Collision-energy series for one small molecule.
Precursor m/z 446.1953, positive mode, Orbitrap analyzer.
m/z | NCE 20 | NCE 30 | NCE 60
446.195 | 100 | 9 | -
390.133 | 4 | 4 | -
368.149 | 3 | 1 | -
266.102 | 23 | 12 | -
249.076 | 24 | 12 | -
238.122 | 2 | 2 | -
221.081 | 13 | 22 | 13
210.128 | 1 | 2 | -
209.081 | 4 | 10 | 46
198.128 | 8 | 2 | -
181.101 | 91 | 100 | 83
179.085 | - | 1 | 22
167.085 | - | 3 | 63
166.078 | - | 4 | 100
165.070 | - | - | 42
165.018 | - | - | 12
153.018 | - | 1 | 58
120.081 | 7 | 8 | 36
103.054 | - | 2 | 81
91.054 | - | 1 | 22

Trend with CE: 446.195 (C27H28NO5+) dominant early, 166.078 (C13H10+) dominant late.
adduct	[M+H]+
fragments	266.102 C13H16NO5+, 249.076 C13H13O5+, 221.081 C12H13O4+, 209.081 C11H13O4+, 181.101 C14H13+, 179.085 C14H11+, 167.085 C13H11+, 166.078 C13H10+
formula	C27H27NO5
smiles	c1ccc(C(CNC(=O)COc2cc(O)c3c(c2)OC(C)(C)CC3=O)c2ccccc2)cc1
